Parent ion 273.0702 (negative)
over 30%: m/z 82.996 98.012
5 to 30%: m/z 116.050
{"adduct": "[M-H]-", "candidate_formulas": "C14H14N2O2S (-0.4 ppm), C11H18ClF3S (+1.8 ppm), C10H17ClF2O4 (-3.2 ppm), C11H15FN2O3S (-4.6 ppm); 41 CHNOPSFCl formulas within 10 ppm", "formula": "C14H14N2O2S", "groups": "amide, benzene ring, thiophene", "smiles": "NC(=O)C(Cc1ccccc1)NC(=O)c1cccs1", "name": "3-phenyl-2-[(thiophen-2-yl)formamido]propanamide", "instrument": "Bruker timsTOF Pro 2", "collision_energy": "60 eV", "ccs": "162.2"}
